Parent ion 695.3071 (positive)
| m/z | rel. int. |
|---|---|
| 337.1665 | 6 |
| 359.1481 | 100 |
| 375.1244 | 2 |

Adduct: [2M+Na]+
Formula: C19H20N4O2
Precursor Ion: C38H40N8NaO4+
Fragments: 359.1481 C19H20N4NaO2+
Instrument: Bruker timsTOF Pro 2
Collision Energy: 20 eV
Ccs: 250.8
